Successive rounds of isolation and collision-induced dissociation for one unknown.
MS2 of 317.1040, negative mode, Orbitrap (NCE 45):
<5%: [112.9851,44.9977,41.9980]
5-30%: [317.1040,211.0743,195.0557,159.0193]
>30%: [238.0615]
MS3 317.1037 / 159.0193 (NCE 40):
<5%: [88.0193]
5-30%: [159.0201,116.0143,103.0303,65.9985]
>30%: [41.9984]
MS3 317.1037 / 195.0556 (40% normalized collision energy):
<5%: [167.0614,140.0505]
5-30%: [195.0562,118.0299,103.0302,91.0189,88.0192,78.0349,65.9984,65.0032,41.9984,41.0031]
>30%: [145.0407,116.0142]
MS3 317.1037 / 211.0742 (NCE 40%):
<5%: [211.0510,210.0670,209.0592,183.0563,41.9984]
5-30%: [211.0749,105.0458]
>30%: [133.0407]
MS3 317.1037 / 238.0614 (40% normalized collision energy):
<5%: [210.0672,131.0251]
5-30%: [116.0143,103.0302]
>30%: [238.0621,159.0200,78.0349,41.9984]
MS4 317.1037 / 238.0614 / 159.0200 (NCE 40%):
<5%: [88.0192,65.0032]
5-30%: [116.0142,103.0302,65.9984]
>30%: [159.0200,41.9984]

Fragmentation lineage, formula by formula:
C18H13N4O2-, minus C10H10N2 gives C8H3N2O2-
C18H13N4O2-, minus C6H6N2O gives C12H7N2O-
C18H13N4O2-, minus C6H4NO gives C12H9N3O-
C18H13N4O2-, minus C5H5N gives C13H8N3O2-, minus C5H5N gives C8H3N2O2-
Q: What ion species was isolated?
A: [M-H]-
Q: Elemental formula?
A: C18H14N4O2
Q: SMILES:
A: c1(NC(=O)c2cccnc2)ccccc1NC(=O)c1cccnc1
